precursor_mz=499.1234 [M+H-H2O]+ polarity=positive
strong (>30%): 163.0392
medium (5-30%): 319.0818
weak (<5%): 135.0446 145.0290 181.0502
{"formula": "C25H24O12", "diagnostic_ions": "163.0392 = caffeoyl acylium", "np_class": "Shikimates and Phenylpropanoids > Phenylpropanoids (C6-C3) > Cinnamic acids and derivatives", "groups": "carboxylic acid, ester, phenol, alcohol, benzene ring", "name": "Dicaffeoylquinic acid", "smiles": "c1c(C=CC(=O)OC2CC(O)(C(=O)O)CC(OC(=O)C=Cc3ccc(O)c(O)c3)C2O)ccc(O)c1O", "reported_from": "Ipomoea batatas, Solidago canadensis, Pyrus communis and others", "instrument": "Orbitrap ID-X", "collision_energy": "NCE 30"}
